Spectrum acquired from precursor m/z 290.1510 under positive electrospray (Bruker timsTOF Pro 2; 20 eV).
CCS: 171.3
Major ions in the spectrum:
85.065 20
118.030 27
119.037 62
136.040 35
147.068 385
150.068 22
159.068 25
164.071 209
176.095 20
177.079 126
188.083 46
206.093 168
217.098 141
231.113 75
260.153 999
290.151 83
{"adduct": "[M+H]+", "formula": "C15H19N3O3", "name": "N-[4-(4-ethoxyphenyl)-1,2,5-oxadiazol-3-yl]-3-methylbutanamide", "smiles": "CCOc1ccc(-c2nonc2NC(=O)CC(C)C)cc1"}
